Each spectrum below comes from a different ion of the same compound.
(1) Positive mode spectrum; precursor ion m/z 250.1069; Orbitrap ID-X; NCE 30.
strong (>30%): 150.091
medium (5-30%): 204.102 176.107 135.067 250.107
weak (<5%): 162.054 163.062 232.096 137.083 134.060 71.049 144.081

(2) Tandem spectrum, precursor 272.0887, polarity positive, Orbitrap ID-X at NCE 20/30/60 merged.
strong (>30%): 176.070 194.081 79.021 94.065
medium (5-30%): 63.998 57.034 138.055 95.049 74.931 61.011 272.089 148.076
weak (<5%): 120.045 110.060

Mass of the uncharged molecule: 249.0996 from 250.1069 as [M+H]+; 249.0995 from 272.0887 as [M+Na]+.
formula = C13H15NO4
fragments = from the [M+H]+ precursor, 204.102 C12H14NO2+; 176.107 C11H14NO+; 162.054 C9H8NO2+; 150.091 C9H12NO+; 135.067 C8H9NO+
name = 1-(2-methoxy-5-methylphenyl)-5-oxopyrrolidine-3-carboxylic acid
smiles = COc1ccc(C)cc1N1CC(C(=O)O)CC1=O
